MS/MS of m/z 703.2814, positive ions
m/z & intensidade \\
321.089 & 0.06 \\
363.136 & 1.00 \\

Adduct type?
[2M+Na]+
Theoretical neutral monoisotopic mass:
340.1457
Formula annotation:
C16H24N2O4S
MS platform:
Bruker timsTOF Pro 2
Energy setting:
60 eV
Collision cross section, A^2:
277.0
